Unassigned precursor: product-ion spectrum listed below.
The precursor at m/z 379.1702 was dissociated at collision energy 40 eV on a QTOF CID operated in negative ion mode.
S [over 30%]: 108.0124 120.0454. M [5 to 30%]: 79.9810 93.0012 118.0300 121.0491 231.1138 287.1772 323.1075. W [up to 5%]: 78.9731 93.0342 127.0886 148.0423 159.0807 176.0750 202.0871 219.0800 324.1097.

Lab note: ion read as [M-H]-, so M = 379.1702 + 1.0073 = 380.1775 Da.
Accurate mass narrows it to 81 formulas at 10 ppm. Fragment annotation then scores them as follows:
C12H28N8O2S2 -0.5 ppm, 90%
C17H22F2N6O2 +0.6 ppm, 94%
C18H26FN4O2P -0.7 ppm, 96%
C19H28N2O4S +1.3 ppm, 99%
C13H29N6O3PS +4.0 ppm, 92%
Given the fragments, C19H28N2O4S is the most plausible formula (+1.3 ppm; RDBE 7).
Formulas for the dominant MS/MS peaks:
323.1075 C15H19N2O4S-, loss of C4H8
231.1138 C13H15N2O2-, loss of C6H12O2S
120.0454 C7H6NO-, loss of C12H21NO3S
118.0300 C7H4NO-, loss of C12H23NO3S
108.0124 C2H6NO2S-, loss of C17H21NO2
93.0012 C2H5O2S-, loss of C17H22N2O2
79.9810 H2NO2S-, loss of C19H25NO2
Fragment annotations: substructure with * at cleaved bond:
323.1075 *Oc1ccccc1C(*)NC(=O)C1CCN(S(=O)(=O)CC)CC1
108.0124 *N(*)S(=O)(=O)CC
93.0012 *S(=O)(=O)CC
Pretty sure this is N-(2,2-dimethyl-3,4-dihydro-2H-1-benzopyran-4-yl)-1-(ethanesulfonyl)piperidine-4-carboxamide, C19H28N2O4S, SMILES CCS(=O)(=O)N1CCC(C(=O)NC2CC(C)(C)Oc3ccccc32)CC1.
Note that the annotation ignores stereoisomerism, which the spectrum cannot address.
